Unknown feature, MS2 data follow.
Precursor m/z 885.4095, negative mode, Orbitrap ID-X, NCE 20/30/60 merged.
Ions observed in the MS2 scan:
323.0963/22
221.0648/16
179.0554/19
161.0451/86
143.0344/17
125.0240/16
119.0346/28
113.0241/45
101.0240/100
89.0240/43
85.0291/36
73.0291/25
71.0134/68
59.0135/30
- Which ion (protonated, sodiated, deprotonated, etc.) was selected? [M+HCOO]-
- Determine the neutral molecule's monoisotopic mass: 840.4144
- Looking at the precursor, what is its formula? C43H65O19-
- Can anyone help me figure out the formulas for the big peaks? 161.0451 C6H9O5-; 119.0346 C4H7O4-; 113.0241 C5H5O3-; 101.0240 C4H5O3-; 89.0240 C3H5O3-; 85.0291 C4H5O2-; 71.0134 C3H3O2-; 59.0135 C2H3O2-
- Peak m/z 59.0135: C2H3O2-
- Interpret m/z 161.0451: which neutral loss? C37H56O14
- What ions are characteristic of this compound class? 113.0241 = hexuronic-acid or hexose ring fragment; 59.0135 = acetate or sugar cross-ring ion
- So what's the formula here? C42H64O17
- From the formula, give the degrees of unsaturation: 11
- Chemotaxonomic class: Carbohydrates and carbohydrate conjugates
- Biosynthetic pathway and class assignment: Terpenoids / Steroids / Cardenolides
- Moieties: lactone, ketone, alcohol, methoxy, glycoside
- Enter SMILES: COC1CC(OC2CCC3(C)C(CCC45CCC(C6=CC(=O)OC6)C(C)(CCC43)C5=O)C2)OC(C)C1OC1OC(COC2OC(CO)C(O)C(O)C2O)C(O)C(O)C1O
